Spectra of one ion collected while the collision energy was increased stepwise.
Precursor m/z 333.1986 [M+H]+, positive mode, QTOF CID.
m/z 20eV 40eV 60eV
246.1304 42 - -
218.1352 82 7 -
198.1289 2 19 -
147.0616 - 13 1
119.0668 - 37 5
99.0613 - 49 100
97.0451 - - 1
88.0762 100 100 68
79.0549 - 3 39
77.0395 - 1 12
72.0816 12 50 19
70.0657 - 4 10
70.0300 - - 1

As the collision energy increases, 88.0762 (C4H10NO+) gives way to 99.0613 (C6H8F+) as the dominant ion.
FRAGMENTS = 246.1304 C12H18F2NO2+, 218.1352 C11H18F2NO+, 198.1289 C11H17FNO+, 147.0616 C7H9F2O+, 119.0668 C6H9F2+, 99.0613 C6H8F+, 88.0762 C4H10NO+, 72.0816 C4H10N+
FORMULA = C16H26F2N2O3
SMILES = CC(C)C(NC(=O)C1CCC(F)(F)CC1)C(=O)N1CCOCC1
